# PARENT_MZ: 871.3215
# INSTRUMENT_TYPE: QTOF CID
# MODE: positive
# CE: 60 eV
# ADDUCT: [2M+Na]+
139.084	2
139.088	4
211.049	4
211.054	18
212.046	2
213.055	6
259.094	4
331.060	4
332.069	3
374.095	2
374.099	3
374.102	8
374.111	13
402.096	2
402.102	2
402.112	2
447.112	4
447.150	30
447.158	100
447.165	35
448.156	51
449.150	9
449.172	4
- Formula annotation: C21H24N6O2S
- Which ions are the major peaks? 139.088 C7H11N2O+
- Best-matching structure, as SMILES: Cc1ccccc1-n1c(SCC(=O)NC(C)C(=O)N(C)C)nnc1-c1ccncc1
- Any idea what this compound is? N,N-dimethyl-2-(2-{[4-(2-methylphenyl)-5-(pyridin-4-yl)-4H-1,2,4-triazol-3-yl]sulfanyl}acetamido)propanamide
